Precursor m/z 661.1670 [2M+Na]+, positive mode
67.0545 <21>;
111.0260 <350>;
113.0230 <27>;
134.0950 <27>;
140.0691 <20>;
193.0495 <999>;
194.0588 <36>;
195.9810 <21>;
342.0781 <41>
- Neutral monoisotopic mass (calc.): 319.0878
- Anyone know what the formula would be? C16H17NO4S
- Report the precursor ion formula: C32H34N2NaO8S2+
- Give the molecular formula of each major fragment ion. 342.0781 C16H17NNaO4S+, 193.0495 C10H9O4+, 111.0260 C6H7S+
- SMILES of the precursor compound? COc1cc(C(=O)NCc2sccc2C)cc2c1OCCO2
- MS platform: Bruker timsTOF Pro 2
- Energy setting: 60 eV
- Collision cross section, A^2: 240.0
